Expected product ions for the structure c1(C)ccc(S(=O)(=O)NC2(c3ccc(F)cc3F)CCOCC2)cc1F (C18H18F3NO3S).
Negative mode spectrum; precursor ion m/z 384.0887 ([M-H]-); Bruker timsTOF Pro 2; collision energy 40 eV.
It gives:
(240.051 | 100) "C11H11FNO2S-"
(123.061 | 67)
(113.020 | 35) "C6H3F2-"
(93.014 | 21) "C6H2F-"
(176.088 | 8) "C11H11FN-"
(225.026 | 6) "C10H8FNO2S-"
(173.008 | 2) "C7H6FO2S-"
